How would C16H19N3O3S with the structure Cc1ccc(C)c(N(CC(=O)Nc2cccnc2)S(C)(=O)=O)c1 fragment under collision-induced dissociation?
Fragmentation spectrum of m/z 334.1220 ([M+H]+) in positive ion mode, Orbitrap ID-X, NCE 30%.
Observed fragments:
m/z 121.039 | y 38 | annotation C6H5N2O+
m/z 134.096 | y 16 | annotation C9H12N+
m/z 135.104 | y 100 | annotation C9H13N+
m/z 255.137 | y 7 | annotation C15H17N3O+
m/z 334.122 | y 5 | annotation C16H20N3O3S+
